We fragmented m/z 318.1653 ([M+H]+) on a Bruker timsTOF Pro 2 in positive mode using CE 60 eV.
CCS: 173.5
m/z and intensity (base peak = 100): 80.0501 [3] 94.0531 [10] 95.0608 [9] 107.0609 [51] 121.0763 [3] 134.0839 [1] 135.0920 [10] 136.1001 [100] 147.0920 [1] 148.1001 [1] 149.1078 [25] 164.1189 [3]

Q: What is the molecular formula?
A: C14H24FN3O2S
Q: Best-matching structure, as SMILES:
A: C(CNS(=O)(=O)CC(C)(C)CF)c1cn2c(n1)CCCC2
Q: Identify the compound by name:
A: 3-fluoro-N-(2-{5H,6H,7H,8H-imidazo[1,2-a]pyridin-2-yl}ethyl)-2,2-dimethylpropane-1-sulfonamide
